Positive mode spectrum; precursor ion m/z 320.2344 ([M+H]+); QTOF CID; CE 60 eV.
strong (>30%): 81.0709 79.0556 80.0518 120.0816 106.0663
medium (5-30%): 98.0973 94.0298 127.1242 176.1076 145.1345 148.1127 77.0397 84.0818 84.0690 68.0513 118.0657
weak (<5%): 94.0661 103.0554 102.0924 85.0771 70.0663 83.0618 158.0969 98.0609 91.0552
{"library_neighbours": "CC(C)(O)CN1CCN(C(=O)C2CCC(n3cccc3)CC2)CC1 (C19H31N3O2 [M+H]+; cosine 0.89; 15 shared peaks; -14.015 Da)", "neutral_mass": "319.2260", "candidate_formulas": "C17H34ClNO2 (-2.1 ppm), C18H29N3O2 (+3.6 ppm), C11H26FN9O (+8.4 ppm), C23H29N (-9.0 ppm); 10 CHNOPSFCl formulas within 10 ppm", "formula": "C18H29N3O2", "rdbe": "6", "groups": "amide, alcohol, tertiary amine, piperazine", "smiles": "CC(O)CN1CCN(C(=O)C2CCC(n3cccc3)CC2)CC1"}
